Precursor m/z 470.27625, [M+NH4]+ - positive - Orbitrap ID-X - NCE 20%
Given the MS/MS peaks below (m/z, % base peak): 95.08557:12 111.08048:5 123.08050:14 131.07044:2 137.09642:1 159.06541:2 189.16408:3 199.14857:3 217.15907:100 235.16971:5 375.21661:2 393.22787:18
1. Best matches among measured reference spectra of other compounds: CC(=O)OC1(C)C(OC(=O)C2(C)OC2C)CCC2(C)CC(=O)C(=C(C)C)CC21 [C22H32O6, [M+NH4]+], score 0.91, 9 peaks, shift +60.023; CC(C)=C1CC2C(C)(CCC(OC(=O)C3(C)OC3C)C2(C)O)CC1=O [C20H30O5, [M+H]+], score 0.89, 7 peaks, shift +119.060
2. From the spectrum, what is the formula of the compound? C24H36O8
3. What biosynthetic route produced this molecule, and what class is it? Terpenoids > Sesquiterpenoids > Eudesmane sesquiterpenoids
4. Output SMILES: CC(C)=C1CC2C(C)(CCC(OC(=O)C(C)(O)C(C)OC(C)=O)C2(C)OC(C)=O)CC1=O
